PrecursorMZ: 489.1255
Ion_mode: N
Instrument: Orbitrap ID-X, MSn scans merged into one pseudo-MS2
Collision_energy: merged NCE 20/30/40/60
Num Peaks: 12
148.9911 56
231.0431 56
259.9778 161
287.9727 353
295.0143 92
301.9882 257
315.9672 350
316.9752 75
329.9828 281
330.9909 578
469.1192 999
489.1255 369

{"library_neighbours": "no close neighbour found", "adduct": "[M-H]-", "formula": "C24H25Cl2FN4O2", "fragments": "469.1192 C24H23Cl2N4O2-, 330.9909 C15H7Cl2N3O2-, 329.9828 C15H6Cl2N3O2-, 315.9672 C14H4Cl2N3O2-, 301.9882 C14H6Cl2N3O-", "neutral_losses": "FH (hydrogen fluoride) to 469.1192", "rdbe": "13", "name": "Tesevatinib", "smiles": "COc1cc2c(Nc3ccc(Cl)c(Cl)c3F)ncnc2cc1OCC1CC2CN(C)CC2C1"}
